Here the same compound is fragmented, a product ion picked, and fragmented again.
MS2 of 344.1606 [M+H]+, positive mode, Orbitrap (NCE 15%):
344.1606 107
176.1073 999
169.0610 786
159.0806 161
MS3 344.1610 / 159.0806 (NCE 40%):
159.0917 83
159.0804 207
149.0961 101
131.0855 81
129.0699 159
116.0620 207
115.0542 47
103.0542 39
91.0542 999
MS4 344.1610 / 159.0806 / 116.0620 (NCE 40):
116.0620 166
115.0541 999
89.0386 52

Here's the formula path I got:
C18H22N3O4+, minus C7H11N3O3 gives C11H11O+, minus C2H3O gives C9H8+
- Which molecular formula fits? C18H21N3O4
- Predicted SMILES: O=C(NCc1cn(CCO)c(=O)[nH]c1=O)c1ccc2c(c1)CCCC2
